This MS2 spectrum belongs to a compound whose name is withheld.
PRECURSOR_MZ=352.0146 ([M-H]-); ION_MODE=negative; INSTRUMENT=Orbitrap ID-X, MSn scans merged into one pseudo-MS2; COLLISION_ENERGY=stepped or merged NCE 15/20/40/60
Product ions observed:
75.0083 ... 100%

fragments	75.0083 C2H3O3-
formula	C16H13Cl2NO4
class	Benzenoids > Benzene and substituted derivatives > Halobenzenes
smiles	O=C(O)COC(=O)Cc1ccccc1Nc1c(Cl)cccc1Cl
name	Aceclofenac
